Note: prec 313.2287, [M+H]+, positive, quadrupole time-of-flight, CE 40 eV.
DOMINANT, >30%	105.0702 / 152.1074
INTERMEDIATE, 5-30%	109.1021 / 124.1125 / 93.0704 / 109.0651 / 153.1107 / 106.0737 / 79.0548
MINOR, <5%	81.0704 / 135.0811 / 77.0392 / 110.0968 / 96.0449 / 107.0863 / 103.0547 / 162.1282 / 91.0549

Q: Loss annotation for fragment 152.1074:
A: C11H15N
Q: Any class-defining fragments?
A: 77.0392 = phenyl
Q: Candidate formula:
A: C20H28N2O
Q: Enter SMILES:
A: c1cc(C)ccc1CN(C(=O)CC1CC2CCC(C1)N2)C1CC1
